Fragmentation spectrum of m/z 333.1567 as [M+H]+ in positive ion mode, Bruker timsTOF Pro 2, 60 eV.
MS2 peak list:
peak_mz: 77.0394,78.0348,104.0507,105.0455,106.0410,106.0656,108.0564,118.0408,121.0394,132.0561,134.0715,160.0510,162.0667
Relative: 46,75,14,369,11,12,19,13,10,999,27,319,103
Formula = C16H20N4O4
Smiles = Cc1nc2c(cnn2C(C)C)cc1C(=O)N1CCOC(C(=O)O)C1
